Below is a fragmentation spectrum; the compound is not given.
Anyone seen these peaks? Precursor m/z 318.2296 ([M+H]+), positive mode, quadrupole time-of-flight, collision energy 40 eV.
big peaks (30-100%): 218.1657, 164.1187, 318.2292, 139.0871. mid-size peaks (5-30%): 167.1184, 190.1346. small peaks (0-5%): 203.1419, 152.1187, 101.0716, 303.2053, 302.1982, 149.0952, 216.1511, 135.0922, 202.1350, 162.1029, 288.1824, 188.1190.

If [M+H]+ is correct, the neutral compound is 318.2296 - 1.0073 = 317.2223 Da.
The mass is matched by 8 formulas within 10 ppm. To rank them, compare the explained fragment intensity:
C17H27N5O +2.4 ppm, 100%
C14H28FN5O2 -1.2 ppm, 29%
C15H32N3O2P -2.8 ppm, 28%
C14H31N5OS -8.2 ppm, 26%
C16H31NO5 +6.6 ppm, 4%
The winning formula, C17H27N5O, shows a +2.4 ppm deviation and RDBE 7.
Top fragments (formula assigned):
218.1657 C13H20N3+, loss of C4H8N2O
190.1346 C11H16N3+, loss of C6H12N2O
167.1184 C9H15N2O+, loss of C8H13N3
164.1187 C9H14N3+, loss of C8H14N2O
152.1187 C8H14N3+, loss of C9H14N2O
139.0871 C7H11N2O+, loss of C10H17N3
101.0716 C4H9N2O+, loss of C13H19N3
Suggested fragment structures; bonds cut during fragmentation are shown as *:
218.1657 *C1CCN(c2ccnc(C(C)(C)C)n2)CC1
167.1184 *CCC(CC*)N1CCCNC1=O
152.1187 *N(*)c1ccnc(C(C)(C)C)n1
101.0716 *N1CCCNC1=O
Verdict: CC(C)(C)c1nccc(N2CCC(N3CCCNC3=O)CC2)n1 (formula C17H27N5O).
